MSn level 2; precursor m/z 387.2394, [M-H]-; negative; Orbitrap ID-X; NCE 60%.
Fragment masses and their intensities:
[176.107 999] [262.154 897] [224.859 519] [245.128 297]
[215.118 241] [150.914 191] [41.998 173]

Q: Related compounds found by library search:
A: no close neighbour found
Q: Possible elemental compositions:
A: C17H36F3N2O2P (+0.1 ppm), C15H33N8O2P (+0.7 ppm), C21H32N4O3 (-2.0 ppm), C18H33FN4O4 (-4.9 ppm); 20 CHNOPSFCl formulas within 5 ppm
Q: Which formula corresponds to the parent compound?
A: C21H32N4O3
Q: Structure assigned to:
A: N-(2-(3-cyclohexylureido)ethyl)-4-pivalamidobenzamide
Q: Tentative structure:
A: CC(C)(C)C(=O)Nc1ccc(C(=O)NCCNC(=O)NC2CCCCC2)cc1
